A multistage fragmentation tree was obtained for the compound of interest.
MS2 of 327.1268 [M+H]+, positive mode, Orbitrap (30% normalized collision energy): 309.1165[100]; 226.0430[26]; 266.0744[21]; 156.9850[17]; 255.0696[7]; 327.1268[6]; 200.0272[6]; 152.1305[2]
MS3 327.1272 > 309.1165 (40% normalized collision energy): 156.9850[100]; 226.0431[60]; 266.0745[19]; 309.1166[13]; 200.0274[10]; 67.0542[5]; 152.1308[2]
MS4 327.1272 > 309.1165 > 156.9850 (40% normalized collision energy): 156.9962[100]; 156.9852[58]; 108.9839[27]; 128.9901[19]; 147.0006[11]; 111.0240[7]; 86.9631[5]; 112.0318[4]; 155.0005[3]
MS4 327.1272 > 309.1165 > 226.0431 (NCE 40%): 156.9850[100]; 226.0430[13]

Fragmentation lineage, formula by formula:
C16H21ClFN2O2+ -(H2O)-> C16H19ClFN2O+ -(C9H16N2)-> C7H3ClFO+
C16H21ClFN2O2+ -(H2O)-> C16H19ClFN2O+ -(C5H9N)-> C11H10ClFNO+
{"formula": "C16H20ClFN2O2", "smiles": "C1CN(CC(O)C2CC2)CCN1C(=O)c1c(F)cccc1Cl"}
